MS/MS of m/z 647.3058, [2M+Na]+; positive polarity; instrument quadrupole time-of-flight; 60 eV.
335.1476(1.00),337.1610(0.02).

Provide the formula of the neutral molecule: C17H20N4O2. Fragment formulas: 335.1476 C17H20N4NaO2+.
